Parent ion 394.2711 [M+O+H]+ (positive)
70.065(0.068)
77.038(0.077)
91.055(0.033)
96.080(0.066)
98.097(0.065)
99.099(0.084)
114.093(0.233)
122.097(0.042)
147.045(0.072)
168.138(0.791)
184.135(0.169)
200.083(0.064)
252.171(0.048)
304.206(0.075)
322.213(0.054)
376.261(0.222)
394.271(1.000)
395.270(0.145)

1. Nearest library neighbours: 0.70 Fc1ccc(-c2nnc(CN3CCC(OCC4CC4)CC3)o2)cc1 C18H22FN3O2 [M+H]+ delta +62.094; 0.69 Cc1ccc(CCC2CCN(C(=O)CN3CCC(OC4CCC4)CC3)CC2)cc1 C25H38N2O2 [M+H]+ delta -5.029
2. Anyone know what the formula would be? C21H35N3O3
3. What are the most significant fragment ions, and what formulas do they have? 376.261 C21H34N3O3+; 168.138 C10H18NO+; 114.093 C6H12NO+
4. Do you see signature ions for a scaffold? 70.065 = pyrrolinium (proline/pyrrolidine immonium)
5. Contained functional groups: amide, tertiary amine, piperidine, pyrrolidine
6. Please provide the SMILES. O=C(CN1CCC(OCC2CC2)CC1)N1CCC(C(=O)N2CCCC2)CC1
7. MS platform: Bruker timsTOF Pro 2
8. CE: 20/40/60 eV combined
9. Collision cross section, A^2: 202.4
